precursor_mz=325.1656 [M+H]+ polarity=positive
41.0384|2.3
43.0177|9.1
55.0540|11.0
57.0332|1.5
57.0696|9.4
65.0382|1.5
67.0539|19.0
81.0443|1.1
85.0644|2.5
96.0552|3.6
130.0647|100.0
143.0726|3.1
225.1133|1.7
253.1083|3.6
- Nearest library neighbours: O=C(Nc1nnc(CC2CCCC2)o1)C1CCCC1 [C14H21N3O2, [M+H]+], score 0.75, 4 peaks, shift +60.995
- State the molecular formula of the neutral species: C18H20N4O2
- Can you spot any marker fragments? 57.0696 = butyl cation
- What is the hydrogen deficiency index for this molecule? 11
- Which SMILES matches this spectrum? O=C(Cn1ccc2ccccc21)Nc1cnn(C2CCOCC2)c1
- Instrument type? Orbitrap ID-X
- Collision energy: 60% (normalized)
